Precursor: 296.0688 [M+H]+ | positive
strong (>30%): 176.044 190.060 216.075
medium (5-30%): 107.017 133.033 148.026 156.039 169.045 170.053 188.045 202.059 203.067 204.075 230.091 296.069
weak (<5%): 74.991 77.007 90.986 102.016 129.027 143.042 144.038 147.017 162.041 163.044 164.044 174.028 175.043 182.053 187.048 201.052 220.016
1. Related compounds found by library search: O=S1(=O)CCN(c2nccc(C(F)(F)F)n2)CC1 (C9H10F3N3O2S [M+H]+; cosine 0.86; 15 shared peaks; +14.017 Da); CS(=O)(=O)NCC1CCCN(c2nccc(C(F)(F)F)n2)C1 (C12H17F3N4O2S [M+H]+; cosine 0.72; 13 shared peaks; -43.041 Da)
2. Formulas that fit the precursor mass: C6H16Cl2FN5O3 (+0.3 ppm), C12H16ClF2NOS (+2.0 ppm), C12H10FN3O5 (+3.6 ppm), C10H12F3N3O2S (+4.4 ppm), C20H9NO2 (-6.1 ppm); 51 CHNOPSFCl formulas within 10 ppm
3. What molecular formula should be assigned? C10H12F3N3O2S
4. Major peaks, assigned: 216.075 C9H9F3N3+; 190.060 C7H7F3N3+; 176.044 C6H5F3N3+
5. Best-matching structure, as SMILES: O=S1(=O)CCCN(c2nccc(C(F)(F)F)n2)CC1
6. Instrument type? Bruker timsTOF Pro 2
7. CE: 40 eV
